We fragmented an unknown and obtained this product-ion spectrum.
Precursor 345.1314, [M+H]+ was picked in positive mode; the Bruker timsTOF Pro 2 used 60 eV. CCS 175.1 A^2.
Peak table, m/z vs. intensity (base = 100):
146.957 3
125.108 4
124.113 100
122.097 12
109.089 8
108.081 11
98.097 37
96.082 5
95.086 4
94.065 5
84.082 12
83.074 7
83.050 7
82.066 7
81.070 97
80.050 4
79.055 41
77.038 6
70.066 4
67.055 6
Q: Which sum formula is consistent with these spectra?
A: C15H24N2O3S2
Q: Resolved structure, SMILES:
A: c1csc(S(=O)(=O)N(C)C2CCN(C3CCOCC3)CC2)c1
